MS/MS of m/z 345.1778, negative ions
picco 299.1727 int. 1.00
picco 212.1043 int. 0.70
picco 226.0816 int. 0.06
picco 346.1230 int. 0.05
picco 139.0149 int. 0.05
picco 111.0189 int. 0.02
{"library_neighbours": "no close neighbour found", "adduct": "[M+HCOO]-", "formula": "C13H24N4O4", "smiles": "CCN(CC)C(=O)CNC(=O)NCC(=O)N1CCOCC1", "instrument": "Bruker timsTOF Pro 2", "collision_energy": "20/40/60 eV combined", "ccs": "180.9"}
